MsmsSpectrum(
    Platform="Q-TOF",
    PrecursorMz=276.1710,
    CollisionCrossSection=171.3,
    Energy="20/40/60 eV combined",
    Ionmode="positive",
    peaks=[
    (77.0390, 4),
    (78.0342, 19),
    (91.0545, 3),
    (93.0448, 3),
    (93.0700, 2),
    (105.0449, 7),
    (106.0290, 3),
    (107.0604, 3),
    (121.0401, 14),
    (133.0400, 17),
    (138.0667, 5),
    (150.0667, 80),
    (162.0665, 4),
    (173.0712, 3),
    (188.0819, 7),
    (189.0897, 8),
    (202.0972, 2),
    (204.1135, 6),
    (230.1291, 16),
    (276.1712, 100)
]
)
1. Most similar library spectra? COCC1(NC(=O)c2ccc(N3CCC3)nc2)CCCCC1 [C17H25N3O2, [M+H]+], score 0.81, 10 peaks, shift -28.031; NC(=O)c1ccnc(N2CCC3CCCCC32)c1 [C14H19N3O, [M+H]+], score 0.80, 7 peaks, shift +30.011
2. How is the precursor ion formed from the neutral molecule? [M+H]+
3. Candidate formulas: C15H21N3O2 (+1.3 ppm), C13H26NO3P (-4.7 ppm), C14H26ClNO2 (-5.4 ppm), C8H18FN9O (+6.9 ppm); 8 CHNOPSFCl formulas within 10 ppm
4. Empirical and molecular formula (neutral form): C15H21N3O2
5. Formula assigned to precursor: C15H22N3O2+
6. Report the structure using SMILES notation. C1C(OCC)CC12CCN(c1ccc(C(N)=O)cn1)C2
